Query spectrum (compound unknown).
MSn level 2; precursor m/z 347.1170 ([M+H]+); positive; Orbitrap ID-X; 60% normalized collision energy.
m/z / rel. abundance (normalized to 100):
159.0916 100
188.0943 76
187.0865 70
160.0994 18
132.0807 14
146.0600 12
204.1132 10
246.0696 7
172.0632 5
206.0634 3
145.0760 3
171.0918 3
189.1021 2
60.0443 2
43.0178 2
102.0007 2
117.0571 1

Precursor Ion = C16H19N4O3S+
Fragments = 188.0943 C11H12N2O+; 187.0865 C11H11N2O+; 159.0916 C10H11N2+
Formula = C16H18N4O3S
Rdbe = 10
Smiles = CC(=O)NC1=NN(C(C)=O)C2(S1)C(=O)N(C)c1c(C)cc(C)cc12
